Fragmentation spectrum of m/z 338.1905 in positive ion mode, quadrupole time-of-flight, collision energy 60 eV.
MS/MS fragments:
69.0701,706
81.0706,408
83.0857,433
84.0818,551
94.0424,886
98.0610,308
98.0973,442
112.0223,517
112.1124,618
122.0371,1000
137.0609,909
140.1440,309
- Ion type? [M+H]+
- Chemical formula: C17H27N3O2S
- Annotated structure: C1CC(CCC)CCN(C(=O)CC(NC(N)=O)c2cccs2)C1
